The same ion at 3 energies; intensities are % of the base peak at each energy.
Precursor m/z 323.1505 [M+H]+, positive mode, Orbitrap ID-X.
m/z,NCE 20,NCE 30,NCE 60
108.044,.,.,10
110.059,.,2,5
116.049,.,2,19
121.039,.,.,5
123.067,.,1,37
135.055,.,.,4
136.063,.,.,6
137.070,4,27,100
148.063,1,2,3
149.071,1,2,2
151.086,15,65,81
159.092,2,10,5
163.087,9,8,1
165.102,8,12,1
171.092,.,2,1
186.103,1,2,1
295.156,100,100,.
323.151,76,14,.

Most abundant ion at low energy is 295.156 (C17H19N4O+); at high energy it is 137.070 (C7H9N2O+).
Which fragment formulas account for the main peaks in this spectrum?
295.156 C17H19N4O+, 165.102 C9H13N2O+, 159.092 C10H11N2+, 151.086 C8H11N2O+, 137.070 C7H9N2O+, 116.049 C8H6N+
Formula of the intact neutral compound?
C18H18N4O2
Structure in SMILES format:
COc1cc(N2CCN(Cc3cccc(C#N)c3)CC2=O)ccn1
